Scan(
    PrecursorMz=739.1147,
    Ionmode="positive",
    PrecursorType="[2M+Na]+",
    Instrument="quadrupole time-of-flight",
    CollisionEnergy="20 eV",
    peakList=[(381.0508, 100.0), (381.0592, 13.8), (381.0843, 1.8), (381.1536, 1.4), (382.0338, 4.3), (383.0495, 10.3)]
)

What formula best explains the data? C17H14N2O5S.
